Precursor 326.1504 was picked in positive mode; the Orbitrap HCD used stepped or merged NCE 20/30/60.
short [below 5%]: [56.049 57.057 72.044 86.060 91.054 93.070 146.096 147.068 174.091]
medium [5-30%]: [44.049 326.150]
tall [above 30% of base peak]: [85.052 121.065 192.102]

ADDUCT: [M+H]+
FORMULA: C18H19N3O3
GROUPS: amide; benzene ring; furan; pyrazole
SMILES: Cc1ccccc1OCC(=O)NCCn1cc(-c2ccco2)cn1
